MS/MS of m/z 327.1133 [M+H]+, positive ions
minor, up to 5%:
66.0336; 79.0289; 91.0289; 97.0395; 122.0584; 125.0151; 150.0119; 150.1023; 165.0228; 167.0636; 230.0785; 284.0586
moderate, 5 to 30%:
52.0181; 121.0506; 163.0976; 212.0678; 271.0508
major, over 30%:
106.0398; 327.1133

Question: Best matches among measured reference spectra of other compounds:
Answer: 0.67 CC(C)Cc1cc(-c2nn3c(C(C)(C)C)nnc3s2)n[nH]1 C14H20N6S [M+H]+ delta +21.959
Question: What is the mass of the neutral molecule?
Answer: 326.1062
Question: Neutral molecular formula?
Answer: C14H14N8S
Question: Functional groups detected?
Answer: pyrazole
Question: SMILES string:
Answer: CC(C)Cc1cc(-c2nn3c(-c4cnccn4)nnc3s2)n[nH]1
Question: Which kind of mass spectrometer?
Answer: Orbitrap ID-X, MSn scans merged into one pseudo-MS2
Question: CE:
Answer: stepped or merged NCE 20/40/45/60
